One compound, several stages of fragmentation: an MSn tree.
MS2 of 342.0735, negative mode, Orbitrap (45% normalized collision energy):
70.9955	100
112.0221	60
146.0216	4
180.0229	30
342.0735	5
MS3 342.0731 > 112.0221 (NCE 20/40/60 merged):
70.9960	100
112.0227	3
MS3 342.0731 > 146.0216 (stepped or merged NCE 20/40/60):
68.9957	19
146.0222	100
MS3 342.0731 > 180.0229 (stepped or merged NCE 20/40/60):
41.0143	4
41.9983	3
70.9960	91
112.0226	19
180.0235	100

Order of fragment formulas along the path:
C17H16N3OS2- -(C12H10N2OS)-> C5H6NS-
Which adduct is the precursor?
[M-H]-
Top-ranked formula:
C17H17N3OS2
Structure, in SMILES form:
Cc1ccc(-c2nc(NC(=O)c3sc(C)nc3C)sc2C)cc1
